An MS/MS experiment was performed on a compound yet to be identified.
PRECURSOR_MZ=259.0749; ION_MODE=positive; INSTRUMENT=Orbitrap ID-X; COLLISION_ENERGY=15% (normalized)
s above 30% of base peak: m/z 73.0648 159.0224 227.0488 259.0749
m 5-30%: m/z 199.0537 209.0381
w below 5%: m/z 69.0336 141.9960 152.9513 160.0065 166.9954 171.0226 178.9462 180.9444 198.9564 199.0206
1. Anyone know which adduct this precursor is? [M+H]+
2. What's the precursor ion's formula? C10H15N2O4S+
3. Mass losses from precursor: CH4O (methanol) to 227.0488, C4H8O2 (C4H8O2) to 171.0226
4. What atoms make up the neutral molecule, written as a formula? C10H14N2O4S
5. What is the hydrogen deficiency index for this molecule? 5
6. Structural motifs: carboxylic acid, amide, methoxy, thiazole
7. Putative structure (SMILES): COC(C)(C)C(=O)NCc1nc(C(=O)O)cs1
